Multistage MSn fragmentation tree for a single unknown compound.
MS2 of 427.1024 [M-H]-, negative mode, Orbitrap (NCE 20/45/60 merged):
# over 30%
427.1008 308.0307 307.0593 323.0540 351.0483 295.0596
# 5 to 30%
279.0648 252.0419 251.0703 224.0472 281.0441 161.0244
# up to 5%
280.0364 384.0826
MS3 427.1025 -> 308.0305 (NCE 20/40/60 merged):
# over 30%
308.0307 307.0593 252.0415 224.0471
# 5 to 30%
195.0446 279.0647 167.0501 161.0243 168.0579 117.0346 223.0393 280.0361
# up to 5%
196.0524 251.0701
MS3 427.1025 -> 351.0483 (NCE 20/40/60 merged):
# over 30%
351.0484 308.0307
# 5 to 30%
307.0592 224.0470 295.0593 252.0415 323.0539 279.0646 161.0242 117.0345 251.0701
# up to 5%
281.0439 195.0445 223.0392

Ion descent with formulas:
C22H19O9- -(C5H11O3)-> C17H8O6-
C22H19O9- -(C3H8O2)-> C19H11O7-
- Proposed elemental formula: C22H20O9
- Can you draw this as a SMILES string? CC(C)(O)CC(O)c1ccc(O)c2c(=O)c3c(O)c4c(cc3oc12)OC1OC=CC41O
